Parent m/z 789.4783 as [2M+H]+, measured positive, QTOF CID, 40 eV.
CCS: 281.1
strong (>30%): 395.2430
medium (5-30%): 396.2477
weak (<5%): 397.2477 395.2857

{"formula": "C23H30N4O2"}
